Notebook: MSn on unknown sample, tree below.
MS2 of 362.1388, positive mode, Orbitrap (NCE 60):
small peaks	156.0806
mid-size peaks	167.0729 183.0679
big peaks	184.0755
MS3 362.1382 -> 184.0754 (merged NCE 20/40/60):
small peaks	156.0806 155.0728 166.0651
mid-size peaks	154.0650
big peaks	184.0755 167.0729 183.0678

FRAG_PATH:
C22H20NO4+ -(C10H10O3)-> C12H10NO+
Adduct: [M+H]+
Formula: C22H19NO4
Class: Benzene and substituted derivatives / Diphenylmethanes
Smiles: CC(=O)Oc1ccc(C(c2ccc(OC(C)=O)cc2)c2ccccn2)cc1
Name: bisacodyl
